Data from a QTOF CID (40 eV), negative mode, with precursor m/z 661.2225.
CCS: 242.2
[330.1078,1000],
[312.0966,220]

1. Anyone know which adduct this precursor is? [2M-H]-
2. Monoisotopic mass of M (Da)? 331.1144
3. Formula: C14H16F3N3O3
4. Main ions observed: 312.0966 C14H13F3N3O2-
5. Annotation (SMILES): Cc1c(C(F)(F)F)n[nH]c1C(=O)NC1CC2CC(C(=O)O)CC21
